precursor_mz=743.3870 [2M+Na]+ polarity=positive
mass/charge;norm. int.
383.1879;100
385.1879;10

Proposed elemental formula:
C19H28N4OS
Interpreted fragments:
383.1879 C19H28N4NaOS+
Instrument:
Bruker timsTOF Pro 2
Collision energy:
40 eV
Collision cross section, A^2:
286.3
